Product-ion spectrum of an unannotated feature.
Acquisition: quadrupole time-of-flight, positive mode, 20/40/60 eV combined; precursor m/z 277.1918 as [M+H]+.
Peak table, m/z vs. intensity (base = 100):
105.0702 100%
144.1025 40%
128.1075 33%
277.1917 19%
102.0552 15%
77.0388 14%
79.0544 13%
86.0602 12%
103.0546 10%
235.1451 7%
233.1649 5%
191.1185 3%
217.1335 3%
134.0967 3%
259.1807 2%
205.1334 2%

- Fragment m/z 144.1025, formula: C7H14NO2+
- Elemental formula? C16H24N2O2
- Putative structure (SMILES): Cc1cccc(CNC(=O)CN(C(C)C)C2COC2)c1
